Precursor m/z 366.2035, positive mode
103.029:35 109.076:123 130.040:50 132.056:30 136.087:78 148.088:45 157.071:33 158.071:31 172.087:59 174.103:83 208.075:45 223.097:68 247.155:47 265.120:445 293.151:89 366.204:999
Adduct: [M+H]+
Candidate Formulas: C19H23N7O (-0.5 ppm), C21H26F3NO (-1.2 ppm), C13H25F2N7O3 (-6.8 ppm); 41 CHNOPSFCl formulas within 10 ppm
Formula: C19H23N7O
Smiles: Cc1nc(C(=O)N(C)C)nc(N2CCC(Nc3ccnc(C#N)c3)C2)c1C
Name: 4-[(3R)-3-[(2-cyanopyridin-4-yl)amino]pyrrolidin-1-yl]-N,N,5,6-tetramethylpyrimidine-2-carboxamide
Instrument: Bruker timsTOF Pro 2
Collision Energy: stepped 20/40/60 eV
Ccs: 191.7
